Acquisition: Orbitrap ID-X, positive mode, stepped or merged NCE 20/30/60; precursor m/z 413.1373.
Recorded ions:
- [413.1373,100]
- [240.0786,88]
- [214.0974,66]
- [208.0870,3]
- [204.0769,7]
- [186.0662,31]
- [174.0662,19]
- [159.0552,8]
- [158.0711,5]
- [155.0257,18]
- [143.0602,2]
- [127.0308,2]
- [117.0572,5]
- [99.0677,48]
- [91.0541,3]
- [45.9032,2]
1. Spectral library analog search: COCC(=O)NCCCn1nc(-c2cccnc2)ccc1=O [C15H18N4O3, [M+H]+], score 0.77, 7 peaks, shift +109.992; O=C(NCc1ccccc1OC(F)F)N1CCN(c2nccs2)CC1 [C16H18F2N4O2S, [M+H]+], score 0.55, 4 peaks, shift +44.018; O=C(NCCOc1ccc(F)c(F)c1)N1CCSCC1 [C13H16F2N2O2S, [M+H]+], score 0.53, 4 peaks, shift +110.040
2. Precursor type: [M+H]+
3. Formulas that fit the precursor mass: C12H22F5N4O4P (+0.3 ppm), C16H26F2N2O4S2 (-0.4 ppm), C21H21ClN4O3 (-0.5 ppm), C12H25N6O6PS (+1.5 ppm), C16H21ClF4N4O2 (+2.7 ppm); 104 CHNOPSFCl formulas within 5 ppm
4. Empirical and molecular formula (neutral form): C21H21ClN4O3
5. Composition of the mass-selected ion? C21H22ClN4O3+
6. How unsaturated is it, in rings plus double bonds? 13
7. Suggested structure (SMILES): Cc1cc(OCC(=O)NCCCn2nc(-c3ccncc3)ccc2=O)ccc1Cl
